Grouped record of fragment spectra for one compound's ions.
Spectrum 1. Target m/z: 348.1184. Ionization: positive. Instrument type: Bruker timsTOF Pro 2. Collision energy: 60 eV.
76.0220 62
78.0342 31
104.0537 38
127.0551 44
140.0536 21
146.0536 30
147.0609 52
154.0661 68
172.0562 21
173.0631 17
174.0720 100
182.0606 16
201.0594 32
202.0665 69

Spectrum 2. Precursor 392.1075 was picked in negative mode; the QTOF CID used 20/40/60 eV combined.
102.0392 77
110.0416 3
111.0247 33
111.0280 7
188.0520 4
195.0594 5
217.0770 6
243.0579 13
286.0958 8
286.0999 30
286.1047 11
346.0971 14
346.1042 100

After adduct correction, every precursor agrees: 347.1111 from 348.1184 as [M+H]+, 347.1093 from 392.1075 as [M+HCOO]-.
1. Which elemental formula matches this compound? C17H18FN3O2S
2. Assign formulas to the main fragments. from the [M+HCOO]- precursor, 346.1042 C17H17FN3O2S-, 286.0999 C15H13FN3O2-, 243.0579 C13H8FN2O2-, 111.0247 C6H4FO-, 102.0392 C4H8NS-
3. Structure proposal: O=C(NCc1cccnc1Oc1cccc(F)c1)N1CCSCC1
4. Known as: N-{[2-(3-fluorophenoxy)pyridin-3-yl]methyl}thiomorpholine-4-carboxamide
